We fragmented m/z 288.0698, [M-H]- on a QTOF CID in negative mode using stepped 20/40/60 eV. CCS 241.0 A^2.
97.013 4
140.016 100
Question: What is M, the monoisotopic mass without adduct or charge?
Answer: 289.0773
Question: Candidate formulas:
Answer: C15H15NO3S (-0.6 ppm), C10H22Cl2NO2P (+1.9 ppm), C9H21Cl2N3OS (-4.0 ppm), C8H12FN7O2S (+4.7 ppm), C11H14F2N3O2P (-7.2 ppm); 38 CHNOPSFCl formulas within 10 ppm
Question: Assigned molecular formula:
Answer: C15H15NO3S
Question: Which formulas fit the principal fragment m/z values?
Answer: 140.016 C6H6NOS-, 97.013 C5H5S-
Question: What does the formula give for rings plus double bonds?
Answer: 9
Question: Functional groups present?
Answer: carboxylic acid, amide, benzene ring, thiophene
Question: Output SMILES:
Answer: Cc1cscc1C(=O)NCC(C(=O)O)c1ccccc1
